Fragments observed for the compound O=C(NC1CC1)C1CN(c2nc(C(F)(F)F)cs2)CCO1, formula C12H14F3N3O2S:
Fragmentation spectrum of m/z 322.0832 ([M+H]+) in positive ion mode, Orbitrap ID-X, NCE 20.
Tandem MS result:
# m/z,height
58.065,16
195.020,7
237.030,100
322.083,80
